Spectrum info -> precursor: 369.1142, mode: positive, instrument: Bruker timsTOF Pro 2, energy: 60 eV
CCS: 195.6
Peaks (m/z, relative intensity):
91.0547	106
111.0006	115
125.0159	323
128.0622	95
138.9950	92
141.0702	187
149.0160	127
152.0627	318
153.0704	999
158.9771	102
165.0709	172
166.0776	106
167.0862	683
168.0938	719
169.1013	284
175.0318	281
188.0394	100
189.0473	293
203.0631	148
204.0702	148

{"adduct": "[M+H]+", "neutral_mass": "368.1058", "precursor_ion": "C18H23Cl2N2O2+", "fragments": "168.0938 C13H12+; 167.0862 C13H11+; 153.0704 C12H9+", "diagnostic_ions": "125.0159 = chlorobenzyl", "formula": "C18H22Cl2N2O2", "rdbe": "8", "groups": "amide; benzene ring; aryl chloride", "smiles": "c1cc(C(Cl)=CC2C(C(=O)NC(C)CC(N)=O)C2(C)C)ccc1Cl"}
